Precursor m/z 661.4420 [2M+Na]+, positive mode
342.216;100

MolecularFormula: C18H29N3O2. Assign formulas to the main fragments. 342.216 C18H29N3NaO2+. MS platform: Bruker timsTOF Pro 2. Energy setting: 40 eV. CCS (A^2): 262.6.
